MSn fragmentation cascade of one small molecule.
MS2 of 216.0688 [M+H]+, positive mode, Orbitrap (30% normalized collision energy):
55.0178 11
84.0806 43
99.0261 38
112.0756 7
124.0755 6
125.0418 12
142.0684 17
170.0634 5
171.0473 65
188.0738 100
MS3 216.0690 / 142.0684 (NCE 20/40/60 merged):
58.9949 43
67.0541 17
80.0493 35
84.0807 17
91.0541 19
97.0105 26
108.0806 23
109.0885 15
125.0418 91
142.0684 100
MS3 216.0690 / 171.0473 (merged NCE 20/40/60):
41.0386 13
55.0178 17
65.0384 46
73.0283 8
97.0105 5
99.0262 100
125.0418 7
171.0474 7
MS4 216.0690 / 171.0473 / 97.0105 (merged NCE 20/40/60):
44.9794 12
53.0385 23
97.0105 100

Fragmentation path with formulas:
C9H14NO3S+, minus C2H2O3 gives C7H12NS+
C9H14NO3S+, minus CH3NO gives C8H11O2S+, minus C3H6O2 gives C5H5S+
FORMULA	C9H13NO3S
SMILES	O=C(O)C1CSC2(CCCC2)C(=O)N1
NAME	(8S)-10-OXO-6-THIA-9-AZASPIRO[4.5]DECANE-8-CARBOXYLIC ACID
